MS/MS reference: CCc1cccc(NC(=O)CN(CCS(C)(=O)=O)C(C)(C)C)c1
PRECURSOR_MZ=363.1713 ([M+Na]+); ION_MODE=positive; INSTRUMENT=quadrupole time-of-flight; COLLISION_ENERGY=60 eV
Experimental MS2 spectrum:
moz = np.array([77.0382, 91.0546, 103.0544, 105.0696, 115.0543, 117.0697, 127.0546, 128.0623, 130.0656, 131.0851, 143.0857, 144.0807, 158.0606, 160.1125])
h = np.array([51, 81, 999, 31, 47, 72, 43, 178, 504, 33, 50, 27, 543, 25])
CCS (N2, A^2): 191.9
